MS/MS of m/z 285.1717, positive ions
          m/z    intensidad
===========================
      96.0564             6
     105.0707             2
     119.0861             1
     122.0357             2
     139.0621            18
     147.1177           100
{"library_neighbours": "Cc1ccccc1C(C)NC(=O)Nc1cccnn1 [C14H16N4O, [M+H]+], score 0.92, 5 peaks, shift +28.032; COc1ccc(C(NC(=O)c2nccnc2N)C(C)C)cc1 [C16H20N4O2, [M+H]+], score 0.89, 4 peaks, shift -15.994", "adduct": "[M+H]+", "formula": "C16H20N4O", "smiles": "CC(C)c1ccc(C(C)NC(=O)Nc2cccnn2)cc1", "instrument": "Bruker timsTOF Pro 2", "collision_energy": "20 eV", "ccs": "168.4"}
